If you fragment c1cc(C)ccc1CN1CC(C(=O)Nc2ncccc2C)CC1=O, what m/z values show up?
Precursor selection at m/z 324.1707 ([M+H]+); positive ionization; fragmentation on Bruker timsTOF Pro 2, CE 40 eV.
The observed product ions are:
**over 30%** 105.0702
**5 to 30%** 163.0870	79.0542	109.0764
**up to 5%** 77.0387	103.0545	145.0767	92.0496
